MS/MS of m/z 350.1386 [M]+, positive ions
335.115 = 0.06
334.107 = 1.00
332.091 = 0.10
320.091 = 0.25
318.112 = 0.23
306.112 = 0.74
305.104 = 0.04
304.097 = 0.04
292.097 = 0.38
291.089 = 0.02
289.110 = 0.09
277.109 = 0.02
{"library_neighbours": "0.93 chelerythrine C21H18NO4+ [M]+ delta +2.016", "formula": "C21H20NO4+", "fragments": "335.115 C20H17NO4+; 334.107 C20H16NO4+; 320.091 C19H14NO4+; 318.112 C20H16NO3+; 306.112 C19H16NO3+; 304.097 C19H14NO3+; 292.097 C18H14NO3+; 289.110 C19H15NO2+", "neutral_losses": "CH3 (a methyl radical) to 335.115; CH4O (methanol) to 318.112", "class": "Alkaloids and derivatives > Protoberberine alkaloids and derivatives", "smiles": "O1COc2cc3c(cc21)CC[n+]1cc2c(OC)c(OC)ccc2c(C)c1-3", "name": "13-Methylberberine", "instrument": "Orbitrap ID-X", "collision_energy": "60% (normalized)"}
